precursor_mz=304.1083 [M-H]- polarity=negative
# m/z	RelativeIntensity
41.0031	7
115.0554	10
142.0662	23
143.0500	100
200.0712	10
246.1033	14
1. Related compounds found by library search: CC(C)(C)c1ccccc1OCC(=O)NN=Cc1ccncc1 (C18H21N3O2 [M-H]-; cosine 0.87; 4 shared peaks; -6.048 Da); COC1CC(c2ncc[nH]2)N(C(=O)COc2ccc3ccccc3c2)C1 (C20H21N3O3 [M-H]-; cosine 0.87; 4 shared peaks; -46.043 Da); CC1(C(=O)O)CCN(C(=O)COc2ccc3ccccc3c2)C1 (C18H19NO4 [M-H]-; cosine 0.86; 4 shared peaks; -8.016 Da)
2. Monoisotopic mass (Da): 305.1164
3. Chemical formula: C18H15N3O2
4. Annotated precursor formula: C18H14N3O2-
5. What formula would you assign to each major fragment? 200.0712 C12H10NO2-, 143.0500 C10H7O-, 115.0554 C9H7-, 41.0031 C2HO-
6. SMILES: c1ccc(OCC(=O)NN=Cc2cccnc2)c2ccccc12
7. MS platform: Orbitrap ID-X, MSn scans merged into one pseudo-MS2
8. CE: merged NCE 20/30/40/60
